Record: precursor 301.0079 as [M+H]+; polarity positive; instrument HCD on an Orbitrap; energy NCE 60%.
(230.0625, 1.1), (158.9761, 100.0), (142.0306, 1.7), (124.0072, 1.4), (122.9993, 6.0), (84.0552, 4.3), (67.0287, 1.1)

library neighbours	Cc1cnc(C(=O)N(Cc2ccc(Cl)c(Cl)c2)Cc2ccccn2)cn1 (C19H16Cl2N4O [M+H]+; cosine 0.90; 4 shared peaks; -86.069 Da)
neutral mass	300.0003
candidate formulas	C14H5FN2O3S (+0.4 ppm), C11H10Cl2N4S (+1.0 ppm), C11H3F3N2O5 (+4.1 ppm); 35 CHNOPSFCl formulas within 5 ppm
formula	C11H10Cl2N4S
smiles	Nc1cc(N)nc(SCc2ccc(Cl)c(Cl)c2)n1
